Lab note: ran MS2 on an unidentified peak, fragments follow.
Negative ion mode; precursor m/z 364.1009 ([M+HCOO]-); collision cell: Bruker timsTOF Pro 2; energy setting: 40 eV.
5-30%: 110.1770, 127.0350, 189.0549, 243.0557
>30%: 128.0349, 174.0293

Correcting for [M+HCOO]-, the parent compound comes out at 364.1009 - 44.9982 = 319.1027 Da.
formula_candidates=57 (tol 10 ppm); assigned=C14H16F3NO4; error=-1.4 ppm; rdbe=6
Here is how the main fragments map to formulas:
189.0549 C11H9O3-, loss of C4H8F3NO3
174.0293 C8H5F3O-, loss of C7H12NO5
128.0349 C5H6NO3-, loss of C10H11F3O3
127.0350 C7H5F2-, loss of C8H12FNO6
Verdict: OC1COCC1NC(=O)C(OC)c1ccccc1C(F)(F)F (formula C14H16F3NO4).
